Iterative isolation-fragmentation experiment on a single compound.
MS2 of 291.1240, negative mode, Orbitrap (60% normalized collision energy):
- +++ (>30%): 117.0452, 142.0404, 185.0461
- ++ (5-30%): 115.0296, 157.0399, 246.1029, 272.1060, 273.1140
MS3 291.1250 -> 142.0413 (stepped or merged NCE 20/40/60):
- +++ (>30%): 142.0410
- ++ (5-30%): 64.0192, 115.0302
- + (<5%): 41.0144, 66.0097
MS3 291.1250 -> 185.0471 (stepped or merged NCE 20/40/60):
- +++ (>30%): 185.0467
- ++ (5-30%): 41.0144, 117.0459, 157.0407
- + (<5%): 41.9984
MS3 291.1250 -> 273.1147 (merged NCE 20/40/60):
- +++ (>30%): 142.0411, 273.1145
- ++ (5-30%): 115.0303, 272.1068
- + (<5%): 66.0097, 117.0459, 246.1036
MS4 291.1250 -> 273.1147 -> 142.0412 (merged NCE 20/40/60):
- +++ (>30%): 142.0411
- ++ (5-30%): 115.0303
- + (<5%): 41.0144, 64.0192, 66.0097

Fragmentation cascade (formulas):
C17H15N4O- -(C9H11NO)-> C8H4N3-
C17H15N4O- -(C8H10)-> C9H5N4O-
C17H15N4O- -(H2O)-> C17H13N4- -(C9H9N)-> C8H4N3-
So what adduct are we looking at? [M-H]-. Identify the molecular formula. C17H16N4O. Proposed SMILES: c1cccc(-c2ncn[nH]2)c1NC(=O)c1cc(C)cc(C)c1.
